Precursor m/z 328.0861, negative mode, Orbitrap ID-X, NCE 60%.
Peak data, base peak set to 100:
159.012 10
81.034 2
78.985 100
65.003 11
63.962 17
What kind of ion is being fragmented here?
[M-H]-
Deduce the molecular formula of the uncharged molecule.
C14H19NO6S
Molecular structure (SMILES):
Cc1oc(C(=O)N2CCCCC2CC(=O)O)cc1S(C)(=O)=O
